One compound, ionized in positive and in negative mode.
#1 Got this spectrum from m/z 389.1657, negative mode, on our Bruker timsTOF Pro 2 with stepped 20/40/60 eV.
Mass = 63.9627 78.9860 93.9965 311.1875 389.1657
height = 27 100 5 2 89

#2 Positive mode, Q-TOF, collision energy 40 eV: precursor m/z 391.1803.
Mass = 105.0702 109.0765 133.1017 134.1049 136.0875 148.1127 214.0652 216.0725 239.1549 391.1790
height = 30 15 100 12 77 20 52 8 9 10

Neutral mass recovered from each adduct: 390.1730 from 389.1657 as [M-H]-, 390.1730 from 391.1803 as [M+H]+.
- Provide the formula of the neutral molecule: C19H26N4O3S
- Formula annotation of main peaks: from the [M+H]+ precursor, 148.1127 C10H14N+; 136.0875 C7H10N3+; 133.1017 C10H13+; 109.0765 C6H9N2+; 105.0702 C8H9+
- SMILES: O=C(NCc1ccc(C(C)C)cc1)C1c2cnn(C)c2CCN1S(C)(=O)=O
